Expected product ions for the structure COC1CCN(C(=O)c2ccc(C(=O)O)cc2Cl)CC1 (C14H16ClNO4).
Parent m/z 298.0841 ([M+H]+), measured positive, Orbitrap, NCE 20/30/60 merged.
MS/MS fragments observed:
182.9842 100 C8H4ClO3+
266.0581 43 C13H13ClNO3+
98.9992 35
154.9889 18 C7H4ClO2+
298.0845 15 C14H17ClNO4+
212.0111 3 C9H7ClNO3+
